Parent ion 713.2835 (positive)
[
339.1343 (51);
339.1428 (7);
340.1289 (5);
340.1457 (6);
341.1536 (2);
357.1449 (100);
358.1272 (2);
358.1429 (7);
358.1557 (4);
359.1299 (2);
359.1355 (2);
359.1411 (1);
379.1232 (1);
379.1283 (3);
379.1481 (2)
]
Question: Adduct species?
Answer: [2M+H]+
Question: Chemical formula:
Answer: C19H20N2O5
Question: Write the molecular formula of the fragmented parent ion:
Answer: C38H41N4O10+
Question: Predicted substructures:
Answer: carboxylic acid, amide, lactam, benzene ring, furan
Question: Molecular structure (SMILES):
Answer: Cc1oc(CNC(=O)Cc2ccc(N3CCCC3=O)cc2)cc1C(=O)O
Question: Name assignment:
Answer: 2-methyl-5-({2-[4-(2-oxopyrrolidin-1-yl)phenyl]acetamido}methyl)furan-3-carboxylic acid
Question: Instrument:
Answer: Bruker timsTOF Pro 2
Question: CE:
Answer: 20 eV
Question: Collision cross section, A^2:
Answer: 253.0
